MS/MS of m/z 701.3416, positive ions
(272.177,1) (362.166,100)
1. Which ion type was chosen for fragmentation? [2M+Na]+
2. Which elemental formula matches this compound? C17H23F2N3O2
3. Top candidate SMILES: CC(C)(C(=O)N1CC2CCCC2(c2nnc(C3CC3)o2)C1)C(F)F
4. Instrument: Bruker timsTOF Pro 2
5. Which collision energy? 20/40/60 eV combined
6. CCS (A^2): 254.0
